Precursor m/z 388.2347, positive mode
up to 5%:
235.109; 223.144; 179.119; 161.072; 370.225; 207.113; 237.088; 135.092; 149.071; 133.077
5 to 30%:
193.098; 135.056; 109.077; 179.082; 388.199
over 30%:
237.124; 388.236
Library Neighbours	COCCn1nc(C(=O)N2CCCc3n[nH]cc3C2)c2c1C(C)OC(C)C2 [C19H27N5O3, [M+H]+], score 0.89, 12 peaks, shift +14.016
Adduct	[M+H]+
Formula	C20H29N5O3
Groups	amide; methoxy; pyrazole
Smiles	COCCn1nc(C(=O)N2CCCc3c(cnn3C)C2)c2c1C(C)OC(C)C2
Instrument	Bruker timsTOF Pro 2
Collision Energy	20/40/60 eV combined
Ccs	191.6
